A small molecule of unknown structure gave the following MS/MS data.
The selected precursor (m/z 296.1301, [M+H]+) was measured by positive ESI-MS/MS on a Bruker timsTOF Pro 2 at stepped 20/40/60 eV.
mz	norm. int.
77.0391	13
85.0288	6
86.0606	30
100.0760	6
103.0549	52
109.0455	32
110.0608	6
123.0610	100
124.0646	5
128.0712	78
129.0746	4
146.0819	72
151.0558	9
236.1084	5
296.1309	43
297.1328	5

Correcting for [M+H]+, the parent compound comes out at 296.1301 - 1.0073 = 295.1228 Da.
At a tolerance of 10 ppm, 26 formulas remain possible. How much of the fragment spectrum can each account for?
C8H18FN7O2S +0.5 ppm, 65%
C15H18FNO4 +2.8 ppm, 95%
C9H19FN5O3P +6.3 ppm, 83%
C8H15F2N7O3 +8.1 ppm, 84%
C10H16F3N5O2 -9.4 ppm, 65%
C15H18FNO4 (+2.8 ppm, RDBE 7) gives the best fit to the product ions.
The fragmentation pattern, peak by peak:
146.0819 C6H12NO3+, loss of C9H7FO
128.0712 C6H10NO2+, loss of C9H9FO2
123.0610 C8H8F+, loss of C7H11NO4
109.0455 C7H6F+, loss of C8H13NO4; fluorobenzyl
86.0606 C4H8NO+, loss of C11H11FO3
Fragment-to-structure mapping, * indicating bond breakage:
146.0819 *N1CCOC(CC(=O)O)C1
123.0610 *CCc1ccccc1F
109.0455 *Cc1ccccc1F
86.0606 *C1CN(*)CCO1
The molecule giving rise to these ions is C(=O)(CCc1ccccc1F)N1CCOC(CC(=O)O)C1 (C15H18FNO4).
Other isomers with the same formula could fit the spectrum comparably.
